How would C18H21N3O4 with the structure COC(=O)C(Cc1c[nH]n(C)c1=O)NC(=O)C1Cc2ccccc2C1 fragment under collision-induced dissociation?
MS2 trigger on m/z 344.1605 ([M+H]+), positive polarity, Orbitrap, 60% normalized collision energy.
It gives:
BEGIN PEAKS
56.0493; 6.4
58.0285; 3.9
68.0492; 4.5
83.0600; 23.7
88.0754; 4.4
95.0599; 10.1
99.0549; 6.2
109.0393; 4.9
115.0539; 13.2
117.0695; 95.4
123.0549; 24.5
140.0815; 100.0
151.0498; 16.9
182.1169; 4.4
END PEAKS
